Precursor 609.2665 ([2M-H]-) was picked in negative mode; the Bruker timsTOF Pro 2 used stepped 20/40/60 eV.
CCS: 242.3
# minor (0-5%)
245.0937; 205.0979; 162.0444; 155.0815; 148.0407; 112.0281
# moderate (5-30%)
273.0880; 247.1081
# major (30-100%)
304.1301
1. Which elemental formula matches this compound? C15H19N3O4
2. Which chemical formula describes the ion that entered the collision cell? C30H37N6O8-
3. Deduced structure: CCCN(CC(=O)NC)C(=O)c1ccc2c(c1)NC(=O)CO2
